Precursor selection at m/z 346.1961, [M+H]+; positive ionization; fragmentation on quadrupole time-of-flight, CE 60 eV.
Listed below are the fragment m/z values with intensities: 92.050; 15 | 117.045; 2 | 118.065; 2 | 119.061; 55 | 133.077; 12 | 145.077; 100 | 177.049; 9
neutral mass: 345.1875
precursor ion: C19H28N3OS+
fragments: 177.049 C9H9N2S+; 145.077 C9H9N2+; 133.077 C8H9N2+; 119.061 C7H7N2+; 92.050 C6H6N+
formula: C19H27N3OS
rdbe: 8
groups: amide, thioether, pyridine, imidazole
smiles: Cc1ccc2nc(CSCC(=O)NC3CCC(C)(C)CC3)cn2c1
